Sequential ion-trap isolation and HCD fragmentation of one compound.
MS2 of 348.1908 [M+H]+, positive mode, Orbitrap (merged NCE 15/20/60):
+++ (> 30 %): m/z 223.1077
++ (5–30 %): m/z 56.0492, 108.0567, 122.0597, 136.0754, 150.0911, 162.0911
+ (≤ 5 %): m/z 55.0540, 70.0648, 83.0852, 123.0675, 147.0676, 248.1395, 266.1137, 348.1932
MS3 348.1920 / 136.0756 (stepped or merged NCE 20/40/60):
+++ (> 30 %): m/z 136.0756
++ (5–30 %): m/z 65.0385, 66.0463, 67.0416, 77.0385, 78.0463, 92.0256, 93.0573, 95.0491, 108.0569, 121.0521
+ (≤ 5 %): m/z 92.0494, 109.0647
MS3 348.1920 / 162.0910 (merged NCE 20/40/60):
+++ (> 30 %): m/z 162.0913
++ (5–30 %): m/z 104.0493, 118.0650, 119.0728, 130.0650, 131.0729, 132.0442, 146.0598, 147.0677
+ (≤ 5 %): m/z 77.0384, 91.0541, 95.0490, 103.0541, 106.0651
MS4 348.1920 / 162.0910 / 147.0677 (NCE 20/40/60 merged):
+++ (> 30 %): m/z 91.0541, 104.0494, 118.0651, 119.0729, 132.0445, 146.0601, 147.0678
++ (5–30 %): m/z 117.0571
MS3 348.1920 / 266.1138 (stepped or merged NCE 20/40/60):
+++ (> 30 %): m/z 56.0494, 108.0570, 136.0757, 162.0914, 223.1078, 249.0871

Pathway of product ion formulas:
C18H26N3O4+, minus C10H16N2O3 gives C8H10NO+
C18H26N3O4+, minus C8H14N2O3 gives C10H12NO+, minus CH3 gives C9H9NO+
C18H26N3O4+, minus C6H10 gives C12H16N3O4+
- Based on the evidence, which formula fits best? C18H25N3O4
- Structure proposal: COc1ccc(N2CC(CNC(=O)NC3CCCCC3)OC2=O)cc1
